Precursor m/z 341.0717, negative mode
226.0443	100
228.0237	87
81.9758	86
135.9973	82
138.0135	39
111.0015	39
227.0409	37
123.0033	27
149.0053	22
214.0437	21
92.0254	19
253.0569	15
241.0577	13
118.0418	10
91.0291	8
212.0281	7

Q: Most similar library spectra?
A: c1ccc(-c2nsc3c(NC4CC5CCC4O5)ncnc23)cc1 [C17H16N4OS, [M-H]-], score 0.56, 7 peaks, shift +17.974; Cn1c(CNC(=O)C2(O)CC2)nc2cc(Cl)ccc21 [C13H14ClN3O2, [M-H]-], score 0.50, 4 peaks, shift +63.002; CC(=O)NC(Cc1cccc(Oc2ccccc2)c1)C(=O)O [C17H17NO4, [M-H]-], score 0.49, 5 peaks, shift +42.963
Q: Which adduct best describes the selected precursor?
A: [M-H]-
Q: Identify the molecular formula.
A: C16H14N4O3S
Q: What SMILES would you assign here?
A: c1ccccc1-c1nsc2c(N3CCOC(C(=O)O)C3)ncnc12
Q: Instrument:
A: Bruker timsTOF Pro 2
Q: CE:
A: 60 eV
Q: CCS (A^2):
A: 183.0
